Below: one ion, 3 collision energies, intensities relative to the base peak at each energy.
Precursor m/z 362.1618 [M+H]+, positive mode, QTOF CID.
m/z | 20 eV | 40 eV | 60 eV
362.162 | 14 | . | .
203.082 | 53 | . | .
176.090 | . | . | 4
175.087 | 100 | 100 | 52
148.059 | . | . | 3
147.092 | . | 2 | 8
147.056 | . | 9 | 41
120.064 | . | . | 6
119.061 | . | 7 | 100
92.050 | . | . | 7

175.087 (C10H11N2O+) is most intense at low collision energy but is overtaken by 119.061 (C7H7N2+) at high collision energy.
Neutral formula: C20H19N5O2. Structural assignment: CCn1c(=O)n(CC(=O)Nc2cccc(-n3cccn3)c2)c2ccccc21.
